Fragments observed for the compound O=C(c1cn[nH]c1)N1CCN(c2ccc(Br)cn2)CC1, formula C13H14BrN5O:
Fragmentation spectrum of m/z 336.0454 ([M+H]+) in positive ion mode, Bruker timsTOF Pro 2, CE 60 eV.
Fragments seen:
# m/e | rel_int
95.024 | 974
119.061 | 178
120.068 | 48
155.945 | 419
171.976 | 81
172.970 | 37
198.987 | 1000
225.002 | 39
CCS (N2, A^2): 164.9
